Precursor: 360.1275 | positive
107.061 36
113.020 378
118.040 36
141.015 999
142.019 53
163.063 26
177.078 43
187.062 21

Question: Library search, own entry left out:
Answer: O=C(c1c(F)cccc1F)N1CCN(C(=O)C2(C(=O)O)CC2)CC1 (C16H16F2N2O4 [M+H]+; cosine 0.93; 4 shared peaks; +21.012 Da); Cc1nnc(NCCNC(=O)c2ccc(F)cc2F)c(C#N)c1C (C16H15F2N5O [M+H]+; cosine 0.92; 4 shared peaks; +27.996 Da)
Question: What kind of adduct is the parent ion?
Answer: [M+H]+
Question: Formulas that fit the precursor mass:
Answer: C15H20F2N3O3P (-2.3 ppm), C17H15F2N5O2 (+2.3 ppm), C22H15F2N3 (-8.9 ppm); 83 CHNOPSFCl formulas within 10 ppm
Question: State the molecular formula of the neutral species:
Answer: C17H15F2N5O2
Question: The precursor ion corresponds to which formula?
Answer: C17H16F2N5O2+
Question: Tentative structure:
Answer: Cc1noc2ncnc(N3CCN(C(=O)c4c(F)cccc4F)CC3)c12
Question: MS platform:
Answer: Bruker timsTOF Pro 2
Question: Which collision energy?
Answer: 60 eV
Question: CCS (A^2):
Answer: 178.4
